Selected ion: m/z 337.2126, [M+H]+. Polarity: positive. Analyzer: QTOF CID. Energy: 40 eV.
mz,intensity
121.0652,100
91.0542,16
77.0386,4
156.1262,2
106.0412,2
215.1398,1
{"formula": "C18H28N2O4", "name": "1-[(3R,5S)-4-(2-hydroxyethyl)-3,5-dimethylpiperazin-1-yl]-2-[(3-methoxyphenyl)methoxy]ethan-1-one", "smiles": "COc1cccc(COCC(=O)N2CC(C)N(CCO)C(C)C2)c1"}
